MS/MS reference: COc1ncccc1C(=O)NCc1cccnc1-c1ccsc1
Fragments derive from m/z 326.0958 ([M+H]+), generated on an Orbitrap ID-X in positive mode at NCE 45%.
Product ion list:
peak_list <- data.frame(mz = c(130.0649, 136.0391, 147.0261, 173.0295, 174.0370),
  intensity = c(7, 42, 2, 6, 100))
